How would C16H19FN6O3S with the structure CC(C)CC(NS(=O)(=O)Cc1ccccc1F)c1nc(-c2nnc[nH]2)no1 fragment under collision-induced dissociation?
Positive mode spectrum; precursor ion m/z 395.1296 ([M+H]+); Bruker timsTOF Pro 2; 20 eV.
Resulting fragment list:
large (>30%)	331.168; 246.079; 194.135; 109.045 [C7H6F+]
medium (5-30%)	395.130 [C16H20FN6O3S+]; 346.075; 328.064; 165.079; 134.061; 86.097 [C5H12N+]
small (<5%)	378.102 [C16H17FN5O3S+]; 138.042
CCS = 187.7
